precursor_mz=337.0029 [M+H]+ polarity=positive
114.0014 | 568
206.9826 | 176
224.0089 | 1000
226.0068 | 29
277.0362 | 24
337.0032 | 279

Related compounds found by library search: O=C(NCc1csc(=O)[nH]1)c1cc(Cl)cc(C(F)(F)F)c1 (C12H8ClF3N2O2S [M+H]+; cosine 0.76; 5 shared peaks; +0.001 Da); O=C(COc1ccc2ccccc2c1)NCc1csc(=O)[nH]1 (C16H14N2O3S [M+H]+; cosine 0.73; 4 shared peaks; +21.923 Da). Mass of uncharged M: 335.9947. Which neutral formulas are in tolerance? C12H8ClF3N2O2S (+2.7 ppm), C7H4Cl2F2N10 (-2.8 ppm), C7H8F4N4O3S2 (-5.3 ppm); 119 CHNOPSFCl formulas within 10 ppm. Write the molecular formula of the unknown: C12H8ClF3N2O2S. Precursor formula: C12H9ClF3N2O2S+. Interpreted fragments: 224.0089 C8H6ClF3NO+. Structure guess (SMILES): O=C(NCc1csc(=O)[nH]1)c1ccc(C(F)(F)F)cc1Cl. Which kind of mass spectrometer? Bruker timsTOF Pro 2. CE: 20 eV. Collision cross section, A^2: 174.0.
